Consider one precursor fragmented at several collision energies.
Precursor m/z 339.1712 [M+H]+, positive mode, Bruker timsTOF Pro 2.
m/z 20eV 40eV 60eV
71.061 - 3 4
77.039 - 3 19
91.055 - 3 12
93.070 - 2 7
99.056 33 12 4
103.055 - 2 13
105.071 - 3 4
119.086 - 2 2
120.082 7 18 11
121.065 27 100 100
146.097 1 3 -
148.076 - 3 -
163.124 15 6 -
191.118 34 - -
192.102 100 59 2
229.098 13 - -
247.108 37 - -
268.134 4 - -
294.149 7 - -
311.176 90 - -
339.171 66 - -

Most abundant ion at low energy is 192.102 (C11H14NO2+); at high energy it is 121.065 (C8H9O+).
1. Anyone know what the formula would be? C20H22N2O3
2. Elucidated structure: Cc1cccc(C2C(=O)NCCN2C(=O)Cc2ccc(C)c(O)c2)c1
